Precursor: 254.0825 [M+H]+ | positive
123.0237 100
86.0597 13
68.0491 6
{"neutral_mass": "253.0750", "formula": "C12H12FNO4", "fragments": "123.0237 C7H4FO+; 86.0597 C4H8NO+; 68.0491 C4H6N+", "smiles": "OC1CC(C(=O)O)N(C(=O)c2ccc(F)cc2)C1", "instrument": "Orbitrap ID-X", "collision_energy": "NCE 30%"}
